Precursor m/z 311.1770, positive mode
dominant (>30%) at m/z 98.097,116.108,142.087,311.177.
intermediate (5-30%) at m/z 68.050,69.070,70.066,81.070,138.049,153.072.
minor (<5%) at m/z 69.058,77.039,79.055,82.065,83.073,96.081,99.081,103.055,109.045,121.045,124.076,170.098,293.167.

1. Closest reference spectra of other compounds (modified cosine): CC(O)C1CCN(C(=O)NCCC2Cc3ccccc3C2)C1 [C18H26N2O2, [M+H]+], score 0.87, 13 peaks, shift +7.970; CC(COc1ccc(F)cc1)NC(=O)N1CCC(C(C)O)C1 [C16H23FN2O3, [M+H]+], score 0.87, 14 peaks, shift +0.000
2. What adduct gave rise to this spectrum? [M+H]+
3. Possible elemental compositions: C16H23FN2O3 (+1.5 ppm), C13H28Cl2N4 (+2.0 ppm), C14H28FO4P (-3.9 ppm), C14H22F4N2O (+9.3 ppm); 25 CHNOPSFCl formulas within 10 ppm
4. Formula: C16H23FN2O3
5. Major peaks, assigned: 153.072 C9H10FO+; 142.087 C7H12NO2+; 138.049 C8H7FO+; 116.108 C6H14NO+; 98.097 C6H12N+; 81.070 C6H9+; 69.070 C5H9+; 68.050 C4H6N+
6. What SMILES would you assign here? O(C)c1cc(CCNC(=O)N2CCC(C(C)O)C2)ccc1F
7. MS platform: Bruker timsTOF Pro 2
8. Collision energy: 20/40/60 eV combined
9. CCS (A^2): 167.3
